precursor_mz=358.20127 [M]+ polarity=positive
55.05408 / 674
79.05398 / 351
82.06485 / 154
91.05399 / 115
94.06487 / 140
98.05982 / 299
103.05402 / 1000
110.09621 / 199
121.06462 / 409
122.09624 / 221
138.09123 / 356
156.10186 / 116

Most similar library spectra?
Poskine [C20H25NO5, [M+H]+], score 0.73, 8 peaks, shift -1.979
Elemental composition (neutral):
C21H28NO4+
Substructure-indicative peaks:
91.05399 = benzyl/tropylium
Which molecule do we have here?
cimetropium
Translate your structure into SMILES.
C[N+]1(CC2CC2)C2CC(OC(=O)C(CO)c3ccccc3)CC1C1OC12
Instrument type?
Orbitrap ID-X
Which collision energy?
NCE 60
